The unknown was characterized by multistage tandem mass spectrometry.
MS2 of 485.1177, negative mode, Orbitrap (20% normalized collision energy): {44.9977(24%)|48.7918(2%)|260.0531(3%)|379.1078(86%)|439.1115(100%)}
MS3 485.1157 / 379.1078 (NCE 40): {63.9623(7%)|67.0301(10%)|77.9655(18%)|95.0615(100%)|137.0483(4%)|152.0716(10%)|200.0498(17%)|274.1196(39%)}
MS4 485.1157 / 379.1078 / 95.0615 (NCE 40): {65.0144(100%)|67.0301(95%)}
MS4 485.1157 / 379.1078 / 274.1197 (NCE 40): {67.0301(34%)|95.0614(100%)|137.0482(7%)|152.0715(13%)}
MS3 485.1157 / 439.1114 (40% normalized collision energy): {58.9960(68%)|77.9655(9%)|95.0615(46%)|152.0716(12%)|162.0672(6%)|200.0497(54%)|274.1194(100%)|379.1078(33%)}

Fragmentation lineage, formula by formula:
C19H25N4O7S2-, minus C3H6O2S gives C16H19N4O5S-, minus C11H12N2O5S gives C5H7N2-
C19H25N4O7S2-, minus C3H6O2S gives C16H19N4O5S-, minus C2H3NO2S gives C14H16N3O3-
C19H25N4O7S2-, minus CH2O2 gives C18H23N4O5S2-
1. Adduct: [M+HCOO]-
2. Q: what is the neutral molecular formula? C18H24N4O5S2
3. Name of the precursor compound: N-(3,5-DIMETHOXYPHENYL)-1-ETHYL-3-(THIOMORPHOLINE-4-SULFONYL)-1H-PYRAZOLE-4-CARBOXAMIDE
4. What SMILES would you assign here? CCn1cc(C(=O)Nc2cc(OC)cc(OC)c2)c(S(=O)(=O)N2CCSCC2)n1
